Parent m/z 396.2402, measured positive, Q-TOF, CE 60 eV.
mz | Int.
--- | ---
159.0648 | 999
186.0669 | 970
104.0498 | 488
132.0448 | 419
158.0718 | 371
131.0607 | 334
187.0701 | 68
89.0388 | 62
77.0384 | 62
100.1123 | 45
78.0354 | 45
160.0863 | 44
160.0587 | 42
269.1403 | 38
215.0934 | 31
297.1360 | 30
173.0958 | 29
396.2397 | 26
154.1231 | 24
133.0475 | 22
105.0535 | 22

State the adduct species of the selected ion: [M+H]+
Elemental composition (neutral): C22H29N5O2
Structure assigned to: 3-methyl-1-{1-[2-methyl-4-(1H-1,2,4-triazol-1-yl)benzoyl]piperidine-4-carbonyl}piperidine
Structure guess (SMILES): Cc1cc(-n2cncn2)ccc1C(=O)N1CCC(C(=O)N2CCCC(C)C2)CC1
